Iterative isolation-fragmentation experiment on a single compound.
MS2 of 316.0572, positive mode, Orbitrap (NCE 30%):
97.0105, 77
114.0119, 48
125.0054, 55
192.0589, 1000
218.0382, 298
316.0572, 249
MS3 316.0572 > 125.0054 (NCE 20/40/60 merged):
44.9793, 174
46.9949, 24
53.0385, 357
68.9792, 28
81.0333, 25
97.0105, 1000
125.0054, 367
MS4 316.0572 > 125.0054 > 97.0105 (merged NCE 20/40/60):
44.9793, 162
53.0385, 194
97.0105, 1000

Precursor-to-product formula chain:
C15H14N3OS2+ -(C9H9N3S)-> C6H5OS+ -(CO)-> C5H5S+
ADDUCT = [M+H]+
FORMULA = C15H13N3OS2
SMILES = O=C(Cc1cccs1)Nc1nnc(Cc2ccccc2)s1
